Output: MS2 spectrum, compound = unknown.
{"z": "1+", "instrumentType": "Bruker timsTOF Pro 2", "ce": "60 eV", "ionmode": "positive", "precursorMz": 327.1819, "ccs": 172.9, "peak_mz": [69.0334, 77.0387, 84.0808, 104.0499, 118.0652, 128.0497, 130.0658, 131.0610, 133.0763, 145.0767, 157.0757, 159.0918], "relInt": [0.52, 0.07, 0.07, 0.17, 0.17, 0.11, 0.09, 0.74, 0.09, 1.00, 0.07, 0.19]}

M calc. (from [M+H]+): 327.1819 - 1.0073 = 326.1746 Da
Formula: C18H22N4O2, +1.1 ppm, RDBE 10 (one of 33 candidates at 10 ppm).
Fragment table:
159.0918 C10H11N2+, loss of C8H12N2O2
145.0767 C9H9N2+, loss of C9H14N2O2
131.0610 C8H7N2+, loss of C10H16N2O2
128.0497 C9H6N+, loss of C9H17N3O2
118.0652 C8H8N+, loss of C10H15N3O2
104.0499 C7H6N+, loss of C11H17N3O2
69.0334 C4H5O+, loss of C14H18N4O
These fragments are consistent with N-{2-[4-(2-cyanophenyl)-1,4-diazepan-1-yl]-2-oxoethyl}cyclopropanecarboxamide, C18H22N4O2 (N#Cc1ccccc1N1CCCN(C(=O)CNC(=O)C2CC2)CC1).
